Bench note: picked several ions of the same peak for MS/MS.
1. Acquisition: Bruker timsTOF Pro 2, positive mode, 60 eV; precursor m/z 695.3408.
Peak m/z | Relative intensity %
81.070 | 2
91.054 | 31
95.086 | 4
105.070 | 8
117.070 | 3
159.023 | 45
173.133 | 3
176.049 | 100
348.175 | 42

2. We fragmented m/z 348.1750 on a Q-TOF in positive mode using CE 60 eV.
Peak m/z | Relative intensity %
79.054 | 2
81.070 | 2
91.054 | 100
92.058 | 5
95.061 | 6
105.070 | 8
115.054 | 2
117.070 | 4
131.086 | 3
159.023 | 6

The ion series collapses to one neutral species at 347.1668 from 695.3408 as [2M+H]+, 347.1677 from 348.1750 as [M+H]+.
Molecular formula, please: C18H25N3O2S. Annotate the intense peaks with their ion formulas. from the [M+H]+ precursor, 117.070 C9H9+; 105.070 C8H9+; 95.061 C5H7N2+; 91.054 C7H7+. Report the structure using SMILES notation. c1(C2(CNS(=O)(=O)c3cn(C)c(C)n3)CCCCC2)ccccc1.
